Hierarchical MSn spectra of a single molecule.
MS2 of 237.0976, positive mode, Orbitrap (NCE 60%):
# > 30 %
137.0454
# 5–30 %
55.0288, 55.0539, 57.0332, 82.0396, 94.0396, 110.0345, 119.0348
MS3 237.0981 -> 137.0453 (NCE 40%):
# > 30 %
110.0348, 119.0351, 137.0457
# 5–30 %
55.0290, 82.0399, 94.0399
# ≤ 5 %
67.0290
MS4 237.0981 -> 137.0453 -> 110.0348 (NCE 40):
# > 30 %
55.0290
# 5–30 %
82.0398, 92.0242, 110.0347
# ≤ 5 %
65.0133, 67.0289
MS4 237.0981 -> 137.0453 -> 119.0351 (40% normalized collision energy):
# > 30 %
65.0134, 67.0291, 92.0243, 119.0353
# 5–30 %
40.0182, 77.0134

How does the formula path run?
C10H13N4O3+ -(C5H8O2)-> C5H5N4O+ -(CHN)-> C4H4N3O+
C10H13N4O3+ -(C5H8O2)-> C5H5N4O+ -(H2O)-> C5H3N4+
Adduct	[M+H]+
Formula	C10H12N4O3
Smiles	O=c1nc[nH]c2c1ncn2C1CCC(CO)O1
Name	didanosine
